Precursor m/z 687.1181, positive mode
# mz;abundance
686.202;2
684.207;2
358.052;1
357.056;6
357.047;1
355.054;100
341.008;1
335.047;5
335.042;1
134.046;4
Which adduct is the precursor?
[2M+Na]+
Which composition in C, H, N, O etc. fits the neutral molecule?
C13H14F2N2O4S
Any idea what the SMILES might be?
CCc1nnc(CS(=O)(=O)Cc2cccc(OC(F)F)c2)o1
Assigned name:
2-({[3-(difluoromethoxy)phenyl]methanesulfonyl}methyl)-5-ethyl-1,3,4-oxadiazole
Instrument:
Bruker timsTOF Pro 2
CE:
20/40/60 eV combined
Collision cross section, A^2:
239.4
